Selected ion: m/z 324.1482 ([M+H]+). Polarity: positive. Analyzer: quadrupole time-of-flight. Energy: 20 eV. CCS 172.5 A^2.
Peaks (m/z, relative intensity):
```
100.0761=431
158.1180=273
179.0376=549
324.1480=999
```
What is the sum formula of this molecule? C16H22ClN3O2. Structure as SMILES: COCCC1COCCN1Cc1nc2ccc(Cl)cc2n1C. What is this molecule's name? 6-chloro-2-{[3-(2-methoxyethyl)morpholin-4-yl]methyl}-1-methyl-1H-1,3-benzodiazole.
